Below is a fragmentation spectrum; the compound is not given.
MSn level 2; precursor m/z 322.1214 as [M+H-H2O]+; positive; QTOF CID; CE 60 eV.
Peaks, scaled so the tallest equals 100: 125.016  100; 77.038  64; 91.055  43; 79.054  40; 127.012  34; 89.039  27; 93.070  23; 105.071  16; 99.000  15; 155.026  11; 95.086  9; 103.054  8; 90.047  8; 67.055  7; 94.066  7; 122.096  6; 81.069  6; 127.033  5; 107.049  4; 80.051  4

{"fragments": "125.016 C7H6Cl+; 91.055 C7H7+; 89.039 C7H5+; 79.054 C6H7+; 77.038 C6H5+", "formula": "C17H22ClNO4", "smiles": "c1cc(Cl)cc(C)c1OCC(=O)NCC1CC2CC1C(O)C2O"}
